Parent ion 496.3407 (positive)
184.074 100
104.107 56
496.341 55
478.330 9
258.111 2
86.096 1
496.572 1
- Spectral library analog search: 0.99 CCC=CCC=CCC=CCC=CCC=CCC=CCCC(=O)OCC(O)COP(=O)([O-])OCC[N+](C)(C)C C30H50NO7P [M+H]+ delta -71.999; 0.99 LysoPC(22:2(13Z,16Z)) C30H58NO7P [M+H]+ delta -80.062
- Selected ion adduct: [M]+
- Candidate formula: C24H51NO7P+
- Characteristic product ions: 184.074 = phosphocholine head group, 104.107 = choline
- SMILES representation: CCCCCCCCCCCCCCCC(=O)OCC(O)COP(=O)(O)OCC[N+](C)(C)C
- Instrument: Orbitrap ID-X
- Collision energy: NCE 20
